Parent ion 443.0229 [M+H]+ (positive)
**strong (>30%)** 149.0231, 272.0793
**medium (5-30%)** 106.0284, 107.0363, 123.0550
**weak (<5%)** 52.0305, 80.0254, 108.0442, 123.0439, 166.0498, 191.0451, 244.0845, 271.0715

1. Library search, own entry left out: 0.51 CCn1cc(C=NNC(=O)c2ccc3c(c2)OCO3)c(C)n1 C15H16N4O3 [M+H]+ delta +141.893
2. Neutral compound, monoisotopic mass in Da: 442.0164
3. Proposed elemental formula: C20H15BrN2O5
4. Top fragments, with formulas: 272.0793 C14H12N2O4+, 149.0231 C8H5O3+, 123.0550 C6H7N2O+, 107.0363 C6H5NO+, 106.0284 C6H4NO+
5. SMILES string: O=C(NN=Cc1ccc(COc2ccc(Br)cc2)o1)c1ccc2c(c1)OCO2
6. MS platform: Orbitrap ID-X
7. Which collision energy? 30% (normalized)
